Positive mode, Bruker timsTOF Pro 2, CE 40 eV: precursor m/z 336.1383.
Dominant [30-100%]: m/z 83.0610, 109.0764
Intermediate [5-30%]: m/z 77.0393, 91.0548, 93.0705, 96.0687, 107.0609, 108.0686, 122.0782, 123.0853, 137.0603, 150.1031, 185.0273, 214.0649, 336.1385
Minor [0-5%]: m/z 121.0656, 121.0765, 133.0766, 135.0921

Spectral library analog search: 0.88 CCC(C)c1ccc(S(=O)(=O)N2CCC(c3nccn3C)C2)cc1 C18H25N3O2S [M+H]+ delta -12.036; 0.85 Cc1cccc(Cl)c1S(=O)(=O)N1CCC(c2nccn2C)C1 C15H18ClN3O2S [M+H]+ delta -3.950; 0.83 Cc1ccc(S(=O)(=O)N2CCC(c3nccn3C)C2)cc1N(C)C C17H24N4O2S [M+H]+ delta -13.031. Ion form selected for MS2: [M+H]+. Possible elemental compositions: C24H17NO (0.0 ppm), C16H21N3O3S (+2.0 ppm), C12H25F3NO2PS (+4.3 ppm), C14H18FN7S (-5.4 ppm); 59 CHNOPSFCl formulas within 10 ppm. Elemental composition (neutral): C16H21N3O3S. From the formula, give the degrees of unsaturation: 8. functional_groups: methoxy; sulfonamide; benzene ring; pyrrolidine; imidazole. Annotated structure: COc1ccc(C)cc1S(=O)(=O)N1CCC(c2nccn2C)C1. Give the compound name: 2-[1-(2-methoxy-5-methylbenzenesulfonyl)pyrrolidin-3-yl]-1-methyl-1H-imidazole.
